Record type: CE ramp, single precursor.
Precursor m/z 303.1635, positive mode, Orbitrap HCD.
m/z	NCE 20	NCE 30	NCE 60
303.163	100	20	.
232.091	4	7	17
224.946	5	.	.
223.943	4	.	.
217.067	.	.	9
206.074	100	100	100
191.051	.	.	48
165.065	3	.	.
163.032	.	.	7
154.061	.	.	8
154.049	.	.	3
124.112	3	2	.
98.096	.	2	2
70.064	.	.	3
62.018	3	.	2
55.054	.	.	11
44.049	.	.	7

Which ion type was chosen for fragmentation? [M+H]+. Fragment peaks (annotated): 232.091 C12H14N3S+; 206.074 C10H12N3S+; 191.051 C9H9N3S+; 55.054 C4H7+. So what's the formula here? C16H22N4S. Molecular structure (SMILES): CCc1cc2c(N3CCN(C4CCC4)CC3)ncnc2s1. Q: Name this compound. 1-cyclobutyl-4-{6-ethylthieno[2,3-d]pyrimidin-4-yl}piperazine.
